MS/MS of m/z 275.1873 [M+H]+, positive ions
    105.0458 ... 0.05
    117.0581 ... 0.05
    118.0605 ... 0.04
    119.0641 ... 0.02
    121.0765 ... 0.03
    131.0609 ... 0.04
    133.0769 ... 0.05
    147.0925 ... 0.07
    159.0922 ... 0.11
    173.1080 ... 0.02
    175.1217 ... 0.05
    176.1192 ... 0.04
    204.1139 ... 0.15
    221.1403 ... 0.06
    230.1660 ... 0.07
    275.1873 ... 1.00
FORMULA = C15H22N4O
SMILES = NC(=O)c1cc(N2CCC(NCC3CC3)CC2)ccn1
NAME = 4-{4-[(cyclopropylmethyl)amino]piperidin-1-yl}pyridine-2-carboxamide
INSTRUMENT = Bruker timsTOF Pro 2
COLLISION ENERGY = 20/40/60 eV combined
CCS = 173.0
